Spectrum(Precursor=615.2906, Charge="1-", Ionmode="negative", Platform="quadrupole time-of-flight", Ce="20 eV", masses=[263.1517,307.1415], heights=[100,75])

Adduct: [2M-H]-
Formula: C14H20N4O4
Smiles: CNC(=O)Cn1cc(NC(=O)C(C(=O)O)C2CCCC2)cn1
